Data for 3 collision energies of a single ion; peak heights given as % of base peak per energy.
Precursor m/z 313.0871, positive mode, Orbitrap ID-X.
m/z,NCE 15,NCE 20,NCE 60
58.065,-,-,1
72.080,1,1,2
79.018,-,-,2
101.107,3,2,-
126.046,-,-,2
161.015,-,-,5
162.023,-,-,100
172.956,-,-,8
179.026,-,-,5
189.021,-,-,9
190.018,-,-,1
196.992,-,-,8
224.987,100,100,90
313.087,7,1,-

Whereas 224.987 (C11H7Cl2O+) is the most intense fragment under gentle conditions, 162.023 (C10H7Cl+) prevails under harsh ones.
ADDUCT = [M+H]+
FORMULA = C15H18Cl2N2O
SMILES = CN(C)CCNCc1ccc(-c2cc(Cl)cc(Cl)c2)o1
